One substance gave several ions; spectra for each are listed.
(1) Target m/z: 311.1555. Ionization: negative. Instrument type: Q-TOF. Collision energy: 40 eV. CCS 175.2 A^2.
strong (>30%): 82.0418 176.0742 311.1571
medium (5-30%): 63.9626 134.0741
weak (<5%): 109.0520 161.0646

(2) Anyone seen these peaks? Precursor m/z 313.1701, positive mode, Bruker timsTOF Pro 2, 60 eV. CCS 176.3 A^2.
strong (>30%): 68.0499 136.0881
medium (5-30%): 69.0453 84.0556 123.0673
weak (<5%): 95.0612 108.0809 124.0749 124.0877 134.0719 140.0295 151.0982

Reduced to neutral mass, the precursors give 312.1628 from 311.1555 as [M-H]-; 312.1628 from 313.1701 as [M+H]+.
Formula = C14H24N4O2S
Fragments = from the [M-H]- precursor, 176.0742 C7H14NO2S-; 161.0646 C7H13O2S-; 134.0741 C7H8N3-; 82.0418 C3H4N3-; 63.9626 O2S-
Smiles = Cc1nc2n(n1)CCCC2NS(=O)(=O)CC1CCCCC1
